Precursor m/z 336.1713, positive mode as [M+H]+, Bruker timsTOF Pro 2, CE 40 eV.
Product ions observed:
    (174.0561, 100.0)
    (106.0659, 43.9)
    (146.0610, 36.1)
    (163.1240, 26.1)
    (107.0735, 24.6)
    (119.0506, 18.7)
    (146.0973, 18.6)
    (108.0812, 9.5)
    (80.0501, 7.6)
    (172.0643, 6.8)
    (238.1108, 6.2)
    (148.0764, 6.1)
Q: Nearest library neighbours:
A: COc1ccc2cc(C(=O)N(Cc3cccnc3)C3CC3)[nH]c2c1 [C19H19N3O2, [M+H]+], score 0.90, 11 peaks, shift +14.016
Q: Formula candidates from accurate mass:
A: C13H21N9S (-0.1 ppm), C20H21N3O2 (+1.9 ppm), C17H22F5N (-9.6 ppm), C16H17N9 (+9.9 ppm); 36 CHNOPSFCl formulas within 10 ppm
Q: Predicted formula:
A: C20H21N3O2
Q: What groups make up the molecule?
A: amide; methoxy; benzene ring; pyridine; indole
Q: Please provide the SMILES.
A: COc1ccc2cc(C(=O)N(C3CC3)C(C)c3cccnc3)[nH]c2c1
